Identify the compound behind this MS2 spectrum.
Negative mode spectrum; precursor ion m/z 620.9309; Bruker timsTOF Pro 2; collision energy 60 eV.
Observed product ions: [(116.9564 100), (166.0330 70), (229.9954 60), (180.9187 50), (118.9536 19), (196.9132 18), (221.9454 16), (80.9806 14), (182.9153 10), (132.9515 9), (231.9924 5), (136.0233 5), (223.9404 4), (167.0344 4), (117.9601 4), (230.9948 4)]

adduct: [2M-H]-
fragments: 229.9954 C8H8NO3S2-; 221.9454 C6H5ClNO2S2-; 180.9187 C4H2ClO2S2-; 116.9564 C4H2ClS-; 80.9806 C4HS-
formula: C9H10ClNO5S2
name: 4-[(5-chlorothiophen-2-yl)sulfonyl]morpholine-3-carboxylic acid
smiles: O=C(O)C1COCCN1S(=O)(=O)c1ccc(Cl)s1
